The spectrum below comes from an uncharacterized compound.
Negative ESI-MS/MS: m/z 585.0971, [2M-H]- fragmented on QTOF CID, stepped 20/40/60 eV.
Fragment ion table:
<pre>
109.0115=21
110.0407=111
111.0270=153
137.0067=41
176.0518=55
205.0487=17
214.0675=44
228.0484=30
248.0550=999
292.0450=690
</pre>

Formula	C14H12FNO3S
Rdbe	9
Smiles	O=C(CCc1cccs1)Nc1ccc(F)c(C(=O)O)c1
